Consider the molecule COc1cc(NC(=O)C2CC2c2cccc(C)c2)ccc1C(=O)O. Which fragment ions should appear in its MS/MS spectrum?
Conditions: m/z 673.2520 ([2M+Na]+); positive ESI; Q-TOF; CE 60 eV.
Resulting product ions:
[145.100 | 13%; 150.053 | 16%; 308.129 | 100% [C19H18NO3+]]
CCS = 253.5
